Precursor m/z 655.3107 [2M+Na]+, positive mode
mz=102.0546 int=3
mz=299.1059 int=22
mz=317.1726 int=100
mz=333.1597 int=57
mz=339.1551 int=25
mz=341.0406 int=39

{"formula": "C18H24N2OS", "instrument": "Bruker timsTOF Pro 2", "collision_energy": "20/40/60 eV combined", "ccs": "246.8"}
